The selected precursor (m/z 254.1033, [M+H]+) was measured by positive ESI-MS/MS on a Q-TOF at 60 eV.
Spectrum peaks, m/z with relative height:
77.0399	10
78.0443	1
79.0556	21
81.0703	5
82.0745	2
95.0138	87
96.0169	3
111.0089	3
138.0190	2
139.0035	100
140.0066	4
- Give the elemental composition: C12H15NO5
- Proposed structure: O=C(O)c1ccc(C(=O)NCCC2CCCO2)o1
